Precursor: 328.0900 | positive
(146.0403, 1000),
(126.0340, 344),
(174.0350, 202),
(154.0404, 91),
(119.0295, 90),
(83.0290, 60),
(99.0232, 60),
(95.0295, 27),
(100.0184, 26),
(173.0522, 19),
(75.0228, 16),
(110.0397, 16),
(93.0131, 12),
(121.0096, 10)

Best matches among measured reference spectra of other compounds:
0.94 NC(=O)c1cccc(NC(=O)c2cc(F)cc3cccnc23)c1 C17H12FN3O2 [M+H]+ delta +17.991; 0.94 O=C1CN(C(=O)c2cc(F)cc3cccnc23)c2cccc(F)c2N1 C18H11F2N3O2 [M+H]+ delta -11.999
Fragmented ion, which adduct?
[M+H]+
What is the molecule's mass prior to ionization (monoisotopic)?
327.0819
Possible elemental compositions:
C17H11F2N3O2 (+2.4 ppm), C7H17F3N3O6P (+6.2 ppm), C10H8F3N9O (+7.1 ppm), C12H14FN5O3S (+7.9 ppm), C6H17ClF3N7OS (-8.8 ppm); 72 CHNOPSFCl formulas within 10 ppm
Neutral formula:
C17H11F2N3O2
Write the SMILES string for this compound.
NC(=O)c1cc(NC(=O)c2cc(F)cc3cccnc23)ccc1F
Instrument:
Bruker timsTOF Pro 2
CE:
60 eV
CCS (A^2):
175.4
